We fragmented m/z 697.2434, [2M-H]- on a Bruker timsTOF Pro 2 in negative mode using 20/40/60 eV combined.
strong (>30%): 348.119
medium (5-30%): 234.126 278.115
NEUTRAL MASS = 349.1249
FORMULA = C14H18F3N3O4
SMILES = N1(C(=O)c2c(C(=O)O)cnn2C)CCC(C(C)(O)C(F)(F)F)CC1
